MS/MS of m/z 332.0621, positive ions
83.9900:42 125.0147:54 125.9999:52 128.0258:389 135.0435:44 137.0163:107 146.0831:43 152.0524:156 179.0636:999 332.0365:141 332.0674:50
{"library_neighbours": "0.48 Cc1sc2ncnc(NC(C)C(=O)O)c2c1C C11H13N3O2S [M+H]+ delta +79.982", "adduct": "[M+H]+", "formula": "C16H14ClN3OS", "smiles": "N#Cc1c(NC(=O)Nc2cccc(Cl)c2)sc2c1CCCC2", "instrument": "Orbitrap ID-X", "collision_energy": "stepped or merged NCE 20/30/60"}
